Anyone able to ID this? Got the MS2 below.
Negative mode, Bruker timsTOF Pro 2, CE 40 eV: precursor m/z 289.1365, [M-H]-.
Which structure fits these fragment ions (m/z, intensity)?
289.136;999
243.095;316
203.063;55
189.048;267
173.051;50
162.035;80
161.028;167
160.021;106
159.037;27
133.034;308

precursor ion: C16H18FN2O2-
fragments: 243.095 C14H12FN2O-, 203.063 C11H8FN2O-, 189.048 C10H6FN2O-, 173.051 C10H6FN2-, 161.028 C9H4FNO-, 160.021 C9H3FNO-, 133.034 C8H4FN-
formula: C16H19FN2O2
rdbe: 8
smiles: COCC1(C)CCN(C(=O)c2c[nH]c3cccc(F)c23)C1
